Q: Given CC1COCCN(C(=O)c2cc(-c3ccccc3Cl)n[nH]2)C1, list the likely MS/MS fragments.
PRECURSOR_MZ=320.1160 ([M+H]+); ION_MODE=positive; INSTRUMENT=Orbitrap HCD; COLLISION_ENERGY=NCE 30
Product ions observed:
+++, > 30 %: 223.0269
++, 5–30 %: 320.1170,205.0167,180.9843,117.0697,116.1066,98.0962
